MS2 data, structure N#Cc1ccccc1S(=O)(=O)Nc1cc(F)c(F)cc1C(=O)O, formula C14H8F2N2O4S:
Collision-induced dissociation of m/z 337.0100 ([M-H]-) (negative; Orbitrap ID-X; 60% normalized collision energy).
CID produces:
<peaks>
<peak mz="257.053" i="25"/>
<peak mz="229.058" i="20"/>
<peak mz="227.042" i="56"/>
<peak mz="209.051" i="15"/>
<peak mz="207.035" i="3"/>
<peak mz="202.047" i="100"/>
<peak mz="200.031" i="4"/>
<peak mz="189.045" i="28"/>
<peak mz="182.040" i="18"/>
<peak mz="153.026" i="20"/>
<peak mz="132.012" i="6"/>
<peak mz="128.031" i="34" ion="C6H4F2N-"/>
<peak mz="127.023" i="35"/>
<peak mz="118.029" i="30"/>
<peak mz="117.045" i="43"/>
<peak mz="112.006" i="10"/>
<peak mz="107.017" i="11"/>
<peak mz="102.034" i="3" ion="C7H4N-"/>
<peak mz="90.034" i="4"/>
<peak mz="87.011" i="24"/>
</peaks>
